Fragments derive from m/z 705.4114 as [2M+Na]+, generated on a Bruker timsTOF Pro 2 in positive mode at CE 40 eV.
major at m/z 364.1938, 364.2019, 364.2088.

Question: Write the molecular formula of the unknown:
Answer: C20H27N3O2
